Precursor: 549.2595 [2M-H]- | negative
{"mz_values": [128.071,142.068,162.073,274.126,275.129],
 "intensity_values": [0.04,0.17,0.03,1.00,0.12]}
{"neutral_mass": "275.1333", "formula": "C13H19F2NO3", "fragments": "274.126 C13H18F2NO3-; 142.068 C7H9FNO-; 128.071 C6H10NO2-", "groups": "carboxylic acid; amide", "smiles": "O=C(NC1CCCC1C(=O)O)C1CCC(F)(F)CC1", "name": "rac-(1R,2S)-2-(4,4-difluorocyclohexaneamido)cyclopentane-1-carboxylic acid", "instrument": "Bruker timsTOF Pro 2", "collision_energy": "20/40/60 eV combined", "ccs": "223.0"}
